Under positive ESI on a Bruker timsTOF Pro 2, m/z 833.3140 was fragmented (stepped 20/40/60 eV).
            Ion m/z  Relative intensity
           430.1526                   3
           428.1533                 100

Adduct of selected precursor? [2M+Na]+. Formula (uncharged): C22H23N5OS. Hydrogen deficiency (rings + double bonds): 14.
